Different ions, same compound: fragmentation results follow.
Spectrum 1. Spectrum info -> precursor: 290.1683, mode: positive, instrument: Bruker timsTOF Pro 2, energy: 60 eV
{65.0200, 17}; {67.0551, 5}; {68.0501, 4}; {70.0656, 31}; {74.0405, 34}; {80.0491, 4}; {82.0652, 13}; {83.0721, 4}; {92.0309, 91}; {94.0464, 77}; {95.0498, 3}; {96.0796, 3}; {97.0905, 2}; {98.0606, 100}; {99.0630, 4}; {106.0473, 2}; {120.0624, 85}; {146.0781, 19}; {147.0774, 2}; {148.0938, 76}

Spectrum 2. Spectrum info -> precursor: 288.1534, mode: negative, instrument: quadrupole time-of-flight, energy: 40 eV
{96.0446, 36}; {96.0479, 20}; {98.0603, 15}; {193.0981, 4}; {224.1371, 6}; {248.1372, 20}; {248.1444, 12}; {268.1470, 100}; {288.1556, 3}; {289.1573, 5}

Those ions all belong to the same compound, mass 289.1610 from 290.1683 as [M+H]+; 289.1607 from 288.1534 as [M-H]-.
Formula	C13H21F2N3O2
Fragments	from the [M+H]+ precursor, 148.0938 C7H12F2N+; 120.0624 C5H8F2N+; 98.0606 C5H8NO+; 94.0464 C3H6F2N+; 92.0309 C3H4F2N+
Smiles	O=C1CCCC(C(=O)NC2CCN(CC(F)F)CC2)N1
